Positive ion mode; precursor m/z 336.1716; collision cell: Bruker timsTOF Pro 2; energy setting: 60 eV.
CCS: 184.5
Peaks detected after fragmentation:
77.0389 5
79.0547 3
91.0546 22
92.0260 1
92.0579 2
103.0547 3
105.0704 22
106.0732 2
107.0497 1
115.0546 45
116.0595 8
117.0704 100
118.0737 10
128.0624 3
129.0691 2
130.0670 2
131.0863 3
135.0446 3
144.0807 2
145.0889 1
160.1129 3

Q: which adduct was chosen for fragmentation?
[M+H]+
Formula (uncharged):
C20H21N3O2
In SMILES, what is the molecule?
COc1ccc(-c2nc(CN3CCCc4ccccc4C3)no2)cc1
Title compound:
2-{[5-(4-methoxyphenyl)-1,2,4-oxadiazol-3-yl]methyl}-2,3,4,5-tetrahydro-1H-2-benzazepine
